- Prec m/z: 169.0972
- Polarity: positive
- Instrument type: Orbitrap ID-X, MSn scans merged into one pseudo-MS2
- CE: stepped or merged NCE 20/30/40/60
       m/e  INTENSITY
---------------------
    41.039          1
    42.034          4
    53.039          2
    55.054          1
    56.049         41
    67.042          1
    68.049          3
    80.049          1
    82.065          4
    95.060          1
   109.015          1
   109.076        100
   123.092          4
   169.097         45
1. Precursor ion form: [M+H]+
2. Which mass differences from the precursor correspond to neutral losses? CH2O2 (formic acid (or H2O + CO)) to 123.092, C2H4O2 (acetic acid) to 109.076
3. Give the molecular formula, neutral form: C8H12N2O2
4. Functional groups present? carboxylic acid; pyrazole
5. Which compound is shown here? 3-(1,5-dimethyl-1H-pyrazol-4-yl)propanoic acid
6. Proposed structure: Cc1c(CCC(=O)O)cnn1C
